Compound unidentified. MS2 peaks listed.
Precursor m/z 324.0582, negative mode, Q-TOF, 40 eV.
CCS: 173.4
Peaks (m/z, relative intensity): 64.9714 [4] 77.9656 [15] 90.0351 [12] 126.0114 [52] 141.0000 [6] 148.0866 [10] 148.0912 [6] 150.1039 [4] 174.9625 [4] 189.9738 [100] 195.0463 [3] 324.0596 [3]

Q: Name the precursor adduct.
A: [M-H]-
Q: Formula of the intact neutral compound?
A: C14H16ClN3O2S
Q: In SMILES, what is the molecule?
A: Cc1cn2c(n1)CCC(NS(=O)(=O)c1ccccc1Cl)C2
